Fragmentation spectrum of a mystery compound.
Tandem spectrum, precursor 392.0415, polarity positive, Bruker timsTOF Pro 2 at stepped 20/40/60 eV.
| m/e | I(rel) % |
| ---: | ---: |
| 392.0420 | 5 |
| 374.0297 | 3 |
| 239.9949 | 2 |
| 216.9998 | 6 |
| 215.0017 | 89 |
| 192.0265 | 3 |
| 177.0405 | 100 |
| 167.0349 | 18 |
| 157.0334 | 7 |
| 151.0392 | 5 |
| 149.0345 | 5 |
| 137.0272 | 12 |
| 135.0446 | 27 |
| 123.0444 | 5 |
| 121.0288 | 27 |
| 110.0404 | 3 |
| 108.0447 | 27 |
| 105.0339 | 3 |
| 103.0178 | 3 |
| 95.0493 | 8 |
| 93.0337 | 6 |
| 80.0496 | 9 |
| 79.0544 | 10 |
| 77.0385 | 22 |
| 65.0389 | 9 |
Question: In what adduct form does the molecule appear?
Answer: [M+H]+
Question: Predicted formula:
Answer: C15H12F3NO6S
Question: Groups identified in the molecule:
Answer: carboxylic acid, methoxy, aniline nitrogen, sulfonamide, benzene ring, trifluoromethyl
Question: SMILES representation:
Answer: COc1ccc(C(=O)O)cc1S(=O)(=O)Nc1ccccc1OC(F)(F)F
Question: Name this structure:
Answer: 4-methoxy-3-{[2-(trifluoromethoxy)phenyl]sulfamoyl}benzoic acid
